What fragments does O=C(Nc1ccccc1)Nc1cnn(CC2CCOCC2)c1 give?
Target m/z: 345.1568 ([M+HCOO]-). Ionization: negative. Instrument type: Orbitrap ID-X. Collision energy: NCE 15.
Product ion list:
44.9977 <0.11> 92.0501 <0.13> 180.1135 <0.02> 224.1033 <0.05> 299.1505 <1.00>
